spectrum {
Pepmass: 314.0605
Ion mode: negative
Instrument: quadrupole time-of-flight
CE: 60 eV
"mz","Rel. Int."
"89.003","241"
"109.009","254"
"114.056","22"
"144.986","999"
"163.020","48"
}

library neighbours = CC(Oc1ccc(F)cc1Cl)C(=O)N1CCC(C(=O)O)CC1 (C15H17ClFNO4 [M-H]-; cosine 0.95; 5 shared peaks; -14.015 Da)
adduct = [M-H]-
formula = C14H15ClFNO4
fragments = 144.986 C6H3ClFO-; 109.009 C6H2FO-; 89.003 C6HO-
rdbe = 7
smiles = CC(Oc1ccc(F)cc1Cl)C(=O)N1CCCC1C(=O)O
name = (2R)-1-[2-(2-chloro-4-fluorophenoxy)propanoyl]pyrrolidine-2-carboxylic acid
